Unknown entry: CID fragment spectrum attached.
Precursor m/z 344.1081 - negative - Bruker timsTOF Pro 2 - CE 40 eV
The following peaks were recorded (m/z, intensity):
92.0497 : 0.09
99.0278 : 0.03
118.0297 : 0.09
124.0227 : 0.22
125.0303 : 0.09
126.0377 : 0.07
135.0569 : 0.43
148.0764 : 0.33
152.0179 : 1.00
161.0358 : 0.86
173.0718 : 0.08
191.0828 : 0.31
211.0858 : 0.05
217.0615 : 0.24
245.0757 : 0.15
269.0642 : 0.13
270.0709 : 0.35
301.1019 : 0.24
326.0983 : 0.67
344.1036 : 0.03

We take [M-H]-, so the intact neutral weighs 344.1081 + 1.0073 = 345.1154 Da.
Taking C17H19N3O3S from the 72 candidates at 10 ppm (+1.9 ppm error, RDBE 10).
Explaining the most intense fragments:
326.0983 C17H16N3O2S-, loss of water (H2O)
270.0709 C14H12N3OS-, loss of C3H6O2 (methyl acetate or propionic acid)
161.0358 C8H5N2O2-, loss of C9H13NOS
152.0179 C7H6NOS-, loss of C10H12N2O2
135.0569 C7H7N2O-, loss of C10H11NO2S
Bond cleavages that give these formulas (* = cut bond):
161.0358 *NC(=O)c1cccc(NC(*)=O)c1
152.0179 *c1sc(C)c(C)c1C(N)=O
135.0569 *NC(=O)c1cccc(N*)c1
We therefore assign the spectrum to CCC(=O)Nc1cccc(C(=O)Nc2sc(C)c(C)c2C(N)=O)c1, a compound of formula C17H19N3O3S.
